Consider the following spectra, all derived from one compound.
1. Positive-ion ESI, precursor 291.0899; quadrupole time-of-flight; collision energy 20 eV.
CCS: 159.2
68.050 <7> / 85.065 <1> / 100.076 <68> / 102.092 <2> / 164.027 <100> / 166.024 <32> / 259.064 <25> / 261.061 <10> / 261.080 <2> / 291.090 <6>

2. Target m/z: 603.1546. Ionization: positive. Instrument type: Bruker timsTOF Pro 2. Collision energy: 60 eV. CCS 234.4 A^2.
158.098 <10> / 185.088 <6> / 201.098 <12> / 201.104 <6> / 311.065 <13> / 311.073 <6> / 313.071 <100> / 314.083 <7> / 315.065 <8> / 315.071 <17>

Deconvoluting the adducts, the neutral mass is 290.0826 from 291.0899 as [M+H]+; 290.0827 from 603.1546 as [2M+Na]+.
formula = C15H15ClN2O2
fragments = from the [M+H]+ precursor, 259.064 C14H12ClN2O+; 164.027 C9H7ClN+; 100.076 C5H10NO+; 68.050 C4H6N+
smiles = C#CC(COC)NC(=O)Cc1c[nH]c2cccc(Cl)c12
